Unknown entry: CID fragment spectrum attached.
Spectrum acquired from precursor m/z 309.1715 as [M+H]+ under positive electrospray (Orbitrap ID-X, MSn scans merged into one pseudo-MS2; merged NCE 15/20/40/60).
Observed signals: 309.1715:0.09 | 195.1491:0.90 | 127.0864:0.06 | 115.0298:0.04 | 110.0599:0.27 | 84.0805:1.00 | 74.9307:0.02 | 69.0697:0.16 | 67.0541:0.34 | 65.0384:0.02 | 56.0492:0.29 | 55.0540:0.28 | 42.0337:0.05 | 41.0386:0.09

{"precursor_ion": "C15H22FN4O2+", "formula": "C15H21FN4O2", "groups": "urea, piperidine, pyrimidine, aryl fluoride", "smiles": "O=C(NC1CCCC1)N1CCC(Oc2ncc(F)cn2)CC1"}
